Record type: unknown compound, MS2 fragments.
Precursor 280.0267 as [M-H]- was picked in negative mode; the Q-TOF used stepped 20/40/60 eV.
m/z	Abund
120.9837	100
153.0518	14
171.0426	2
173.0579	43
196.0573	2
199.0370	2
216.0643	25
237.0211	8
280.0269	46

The [M-H]- assignment implies a neutral mass of 280.0267 + 1.0073 = 281.0340 Da.
Mass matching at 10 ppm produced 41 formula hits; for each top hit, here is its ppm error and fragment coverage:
C10H10F3NO3S +2.2 ppm, 100%
C8H7N7O3S +3.1 ppm, 93%
C7H12ClN5O3S -3.4 ppm, 91%
Fragment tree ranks C10H10F3NO3S first (+2.2 ppm, RDBE 5).
Working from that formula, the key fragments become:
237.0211 C9H8F3O2S-, loss of isocyanic acid (CHNO)
120.9837 C2H3NO3S-, loss of C8H6F3
Observed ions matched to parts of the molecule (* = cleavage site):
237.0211 *CS(=O)(=O)Cc1cccc(C(F)(F)F)c1
120.9837 *S(=O)(=O)CC(N)=O
All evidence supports C10H10F3NO3S with the connectivity NC(=O)CS(=O)(=O)Cc1cccc(C(F)(F)F)c1.
